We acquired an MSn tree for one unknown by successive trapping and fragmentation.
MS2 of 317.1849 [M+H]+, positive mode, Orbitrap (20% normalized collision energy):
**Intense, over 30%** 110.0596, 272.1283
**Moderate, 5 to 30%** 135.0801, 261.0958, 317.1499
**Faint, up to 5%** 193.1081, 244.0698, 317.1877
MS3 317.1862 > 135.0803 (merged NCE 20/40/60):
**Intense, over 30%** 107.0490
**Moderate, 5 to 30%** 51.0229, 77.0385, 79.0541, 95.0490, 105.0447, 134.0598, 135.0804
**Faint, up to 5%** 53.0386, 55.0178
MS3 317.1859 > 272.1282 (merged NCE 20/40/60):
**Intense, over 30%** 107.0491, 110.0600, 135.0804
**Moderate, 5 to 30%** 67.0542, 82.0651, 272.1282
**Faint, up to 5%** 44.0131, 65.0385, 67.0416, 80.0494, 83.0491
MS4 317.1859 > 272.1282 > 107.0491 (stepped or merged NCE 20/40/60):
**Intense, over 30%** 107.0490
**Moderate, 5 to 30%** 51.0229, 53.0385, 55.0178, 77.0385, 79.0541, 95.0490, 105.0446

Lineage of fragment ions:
C18H25N2O3+ -(C9H14N2O2)-> C9H11O+
C18H25N2O3+ -(C2H7N)-> C16H18NO3+ -(C9H11NO2)-> C7H7O+
{"formula": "C18H24N2O3", "smiles": "CCOc1ccc(CC(=O)NCC(c2ccco2)N(C)C)cc1"}
